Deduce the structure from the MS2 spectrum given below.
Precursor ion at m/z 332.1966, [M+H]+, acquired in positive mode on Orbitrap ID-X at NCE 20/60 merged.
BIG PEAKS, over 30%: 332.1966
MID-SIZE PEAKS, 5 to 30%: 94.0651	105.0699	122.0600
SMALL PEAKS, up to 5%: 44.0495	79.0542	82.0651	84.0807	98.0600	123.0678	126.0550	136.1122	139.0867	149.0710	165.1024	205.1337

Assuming [M+H]+, what neutral mass results? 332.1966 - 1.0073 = 331.1893 Da.
Exam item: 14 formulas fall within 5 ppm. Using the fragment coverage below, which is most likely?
C18H25N3O3 -0.8 ppm, 100%
C12H26N7O2P +2.3 ppm, 100%
C11H22FN9O2 +3.8 ppm, 100%
C15H26FN3O4 -4.3 ppm, 92%
Result: C18H25N3O3 (-0.8 ppm, RDBE 8). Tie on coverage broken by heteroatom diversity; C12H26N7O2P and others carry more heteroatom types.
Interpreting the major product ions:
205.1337 C12H17N2O+, loss of C6H9NO2
139.0867 C7H11N2O+, loss of C11H15NO2
126.0550 C6H8NO2+, loss of C12H18N2O
122.0600 C7H8NO+, loss of C11H18N2O2
105.0699 C8H9+, loss of C10H17N3O3
94.0651 C6H8N+, loss of C12H18N2O3
Fragment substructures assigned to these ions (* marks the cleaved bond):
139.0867 *N(*)Cc1ccn(C)c(=O)c1
122.0600 *Cc1ccn(C)c(=O)c1
Solution: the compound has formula C18H25N3O3 and SMILES CN1CC2(CC3CCC(C2)N3Cc2ccn(C)c(=O)c2)OCC1=O.
